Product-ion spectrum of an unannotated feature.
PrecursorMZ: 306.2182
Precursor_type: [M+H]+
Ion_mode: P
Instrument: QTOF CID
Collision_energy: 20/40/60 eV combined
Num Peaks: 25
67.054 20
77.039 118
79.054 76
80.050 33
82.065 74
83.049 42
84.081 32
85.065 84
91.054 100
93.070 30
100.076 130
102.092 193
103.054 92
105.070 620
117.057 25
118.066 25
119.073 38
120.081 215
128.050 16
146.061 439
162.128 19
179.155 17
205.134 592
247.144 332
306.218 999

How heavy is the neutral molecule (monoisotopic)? 305.2103
Molecular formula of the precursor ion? C17H28N3O2+
Precursor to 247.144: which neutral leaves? C3H9N
Fingerprint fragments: 91.054 = benzyl/tropylium, 77.039 = phenyl
Molecular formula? C17H27N3O2
Equivalents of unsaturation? 6
Functional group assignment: tertiary amine; urea; benzene ring
Predicted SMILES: CCN(C)Cc1cccc(CNC(=O)NCC2CCCO2)c1
Q: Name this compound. 1-[(3-{[ethyl(methyl)amino]methyl}phenyl)methyl]-3-[(oxolan-2-yl)methyl]urea
